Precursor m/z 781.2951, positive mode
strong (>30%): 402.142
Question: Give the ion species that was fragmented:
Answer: [2M+Na]+
Question: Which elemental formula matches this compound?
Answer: C21H21N3O4
Question: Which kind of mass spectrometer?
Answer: Bruker timsTOF Pro 2
Question: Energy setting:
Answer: 20/40/60 eV combined
Question: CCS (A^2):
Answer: 272.5
